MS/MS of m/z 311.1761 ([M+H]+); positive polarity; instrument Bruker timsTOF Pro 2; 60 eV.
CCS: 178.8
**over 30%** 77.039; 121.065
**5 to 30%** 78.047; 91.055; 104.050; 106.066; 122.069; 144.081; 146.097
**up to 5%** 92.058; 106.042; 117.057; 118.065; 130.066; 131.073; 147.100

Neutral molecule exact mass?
310.1681
Calculated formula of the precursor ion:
C19H23N2O2+
Which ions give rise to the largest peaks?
146.097 C10H12N+, 144.081 C10H10N+, 121.065 C8H9O+, 106.066 C7H8N+, 104.050 C7H6N+, 91.055 C7H7+, 78.047 C6H6+, 77.039 C6H5+
Deduce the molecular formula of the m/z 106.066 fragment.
C7H8N+
Substructure-indicative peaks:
121.065 = methoxybenzyl; 91.055 = benzyl/tropylium; 77.039 = phenyl
Which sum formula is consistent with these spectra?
C19H22N2O2
Unsaturation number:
10
Top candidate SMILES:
COc1ccc(CC(=O)NC2CCN(c3ccccc3)C2)cc1
